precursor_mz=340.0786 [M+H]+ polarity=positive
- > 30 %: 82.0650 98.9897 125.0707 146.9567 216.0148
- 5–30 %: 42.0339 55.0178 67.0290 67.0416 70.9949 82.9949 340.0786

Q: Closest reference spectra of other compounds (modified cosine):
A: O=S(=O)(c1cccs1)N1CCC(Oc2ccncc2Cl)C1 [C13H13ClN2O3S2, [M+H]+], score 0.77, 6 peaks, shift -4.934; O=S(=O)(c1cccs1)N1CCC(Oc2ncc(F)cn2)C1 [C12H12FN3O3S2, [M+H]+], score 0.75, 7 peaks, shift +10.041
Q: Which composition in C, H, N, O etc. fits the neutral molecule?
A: C14H17N3O3S2
Q: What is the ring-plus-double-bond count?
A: 8
Q: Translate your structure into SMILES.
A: Cc1cc(C)nc(OC2CCN(S(=O)(=O)c3cccs3)C2)n1
Q: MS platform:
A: Orbitrap ID-X, MSn scans merged into one pseudo-MS2
Q: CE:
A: NCE 20/30/40/60 merged
